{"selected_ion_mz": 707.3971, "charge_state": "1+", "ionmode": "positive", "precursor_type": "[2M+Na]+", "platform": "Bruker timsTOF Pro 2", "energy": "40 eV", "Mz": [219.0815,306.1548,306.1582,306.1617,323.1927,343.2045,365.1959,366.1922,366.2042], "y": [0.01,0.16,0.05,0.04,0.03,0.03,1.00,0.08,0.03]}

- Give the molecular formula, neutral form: C19H26N4O2
- Key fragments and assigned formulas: 365.1959 C19H26N4NaO2+
- Assigned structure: Cc1nc(CC2CCCN(CC(=O)NCc3ccccc3C)C2)no1
